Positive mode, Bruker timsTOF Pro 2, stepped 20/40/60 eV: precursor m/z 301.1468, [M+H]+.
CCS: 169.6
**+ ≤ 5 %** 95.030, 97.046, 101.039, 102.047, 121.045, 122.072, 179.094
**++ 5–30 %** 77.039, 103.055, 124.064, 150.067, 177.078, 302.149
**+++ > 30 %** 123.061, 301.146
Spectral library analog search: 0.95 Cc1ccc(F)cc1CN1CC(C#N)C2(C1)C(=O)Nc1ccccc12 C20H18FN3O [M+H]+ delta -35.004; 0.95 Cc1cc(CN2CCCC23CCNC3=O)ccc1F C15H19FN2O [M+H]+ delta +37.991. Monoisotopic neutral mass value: 300.1386. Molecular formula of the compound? C16H17FN4O. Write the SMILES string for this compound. Cc1ccc(F)cc1CNCCc1nnc(-c2ccco2)[nH]1.
